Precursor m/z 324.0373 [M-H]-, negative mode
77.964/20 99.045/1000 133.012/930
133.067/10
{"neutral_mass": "325.0442", "candidate_formulas": "C7H17Cl2N3O7 (+0.7 ppm), C14H15NO4S2 (+1.0 ppm), C10H16Cl2F3NO3 (-4.2 ppm), C13H10F2N3O3P (+5.5 ppm), C7H7ClF3N9O (+9.7 ppm); 79 CHNOPSFCl formulas within 10 ppm", "formula": "C14H15NO4S2", "fragments": "133.012 C8H5S-; 99.045 C5H7O2-", "smiles": "CC1(C)CN(S(=O)(=O)c2csc3ccccc23)C1C(=O)O", "instrument": "Bruker timsTOF Pro 2", "collision_energy": "60 eV", "ccs": "172.1"}
